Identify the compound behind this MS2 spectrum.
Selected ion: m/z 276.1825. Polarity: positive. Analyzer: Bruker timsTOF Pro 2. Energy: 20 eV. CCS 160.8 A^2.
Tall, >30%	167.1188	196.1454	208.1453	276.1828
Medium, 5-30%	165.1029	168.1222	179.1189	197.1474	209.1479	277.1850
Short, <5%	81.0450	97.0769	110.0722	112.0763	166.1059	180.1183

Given [M+H]+, one obtains M = 276.1825 - 1.0073 = 275.1752 Da.
Entry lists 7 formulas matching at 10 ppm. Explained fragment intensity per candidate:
C11H22FN5O2 -1.9 ppm, 58%
C14H21N5O +2.2 ppm, 84%
C12H26N3O2P -3.8 ppm, 58%
C9H21F4N5 +7.0 ppm, 6%
C13H25NO5 +7.1 ppm, 20%
Given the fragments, C14H21N5O is the most plausible formula (+2.2 ppm; RDBE 7).
Consistent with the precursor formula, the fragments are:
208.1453 C11H18N3O+, loss of C3H4N2
196.1454 C10H18N3O+, loss of C4H4N2
179.1189 C10H15N2O+, loss of C4H7N3
167.1188 C9H15N2O+, loss of C5H7N3
165.1029 C9H13N2O+, loss of C5H9N3
110.0722 C5H8N3+, loss of C9H14N2O
Assign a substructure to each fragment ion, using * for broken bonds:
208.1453 *CNCC1CCOC1c1nccn1CC
196.1454 *NCC1CCOC1c1nccn1CC
179.1189 *CC1CCOC1c1nccn1CC
167.1188 *C1CCOC1c1nccn1CC
The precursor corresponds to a C14H21N5O species with structure CCn1ccnc1C1OCCC1CNCc1ncc[nH]1.
